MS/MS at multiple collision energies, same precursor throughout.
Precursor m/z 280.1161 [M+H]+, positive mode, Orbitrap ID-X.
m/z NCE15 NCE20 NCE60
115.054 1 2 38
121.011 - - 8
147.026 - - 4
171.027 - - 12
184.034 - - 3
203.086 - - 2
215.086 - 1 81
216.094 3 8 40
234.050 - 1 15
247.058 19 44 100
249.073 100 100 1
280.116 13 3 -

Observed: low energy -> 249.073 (C17H13S+) base peak; high energy -> 247.058 (C17H11S+) base peak.
formula	C18H17NS
name	IFN alpha-IFNAR-IN-1
smiles	c1cccc2cccc(Sc3ccccc3CNC)c12
